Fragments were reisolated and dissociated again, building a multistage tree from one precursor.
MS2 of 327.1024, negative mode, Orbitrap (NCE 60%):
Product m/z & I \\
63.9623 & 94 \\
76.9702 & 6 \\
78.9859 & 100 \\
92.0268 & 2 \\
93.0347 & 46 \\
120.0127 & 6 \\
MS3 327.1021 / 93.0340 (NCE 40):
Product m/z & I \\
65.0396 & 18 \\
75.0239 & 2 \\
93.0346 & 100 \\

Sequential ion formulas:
C14H19N2O5S-, minus C8H14N2O4S gives C6H5O-
1. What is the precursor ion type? [M-H]-
2. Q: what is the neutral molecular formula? C14H20N2O5S
3. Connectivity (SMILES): CS(=O)(=O)N1CCN(CCOc2cccc(C(=O)O)c2)CC1
